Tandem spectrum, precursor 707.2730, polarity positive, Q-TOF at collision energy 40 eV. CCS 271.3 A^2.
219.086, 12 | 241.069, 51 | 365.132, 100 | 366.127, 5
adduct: [2M+Na]+
formula: C14H17F3N6O
